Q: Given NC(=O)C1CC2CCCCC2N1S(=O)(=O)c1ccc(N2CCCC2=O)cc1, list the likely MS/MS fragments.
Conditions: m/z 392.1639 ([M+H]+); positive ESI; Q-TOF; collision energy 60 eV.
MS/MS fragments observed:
small peaks | 69.034 [C4H5O+] 91.055 [C7H7+] 92.050 [C6H6N+] 105.058 [C7H7N+] 105.070 [C8H9+] 117.070 [C9H9+] 124.113 [C8H14N+] 130.066 [C9H8N+] 148.077 [C9H10NO+]
mid-size peaks | 104.050 [C7H6N+] 115.055 [C9H7+] 117.058 [C8H7N+] 132.045 [C8H6NO+] 132.082 [C9H10N+] 176.071
big peaks | 160.076 [C10H10NO+]
Collision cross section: 190.1
